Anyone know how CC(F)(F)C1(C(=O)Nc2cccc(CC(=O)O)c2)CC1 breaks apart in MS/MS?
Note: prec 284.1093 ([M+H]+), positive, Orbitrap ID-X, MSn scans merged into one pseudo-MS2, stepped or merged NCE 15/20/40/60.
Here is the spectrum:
| Ion m/z | Int. |
| ---: | ---: |
| 284.109 | 14 |
| 264.103 | 31 |
| 244.097 | 100 |
| 238.104 | 51 |
| 226.086 | 20 |
| 218.098 | 49 |
| 203.074 | 10 |
| 198.091 | 41 |
| 180.081 | 22 |
| 170.096 | 17 |
| 132.044 | 47 |
| 85.045 | 11 |
